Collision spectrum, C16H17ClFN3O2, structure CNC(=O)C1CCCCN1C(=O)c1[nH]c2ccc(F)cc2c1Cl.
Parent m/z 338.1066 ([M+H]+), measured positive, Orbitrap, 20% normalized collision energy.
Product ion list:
x = [84.0805, 279.0695, 307.0643];
h = [64, 100, 24];
ion = ["C5H10N+", "C14H13ClFN2O+", "C15H13ClFN2O2+"]
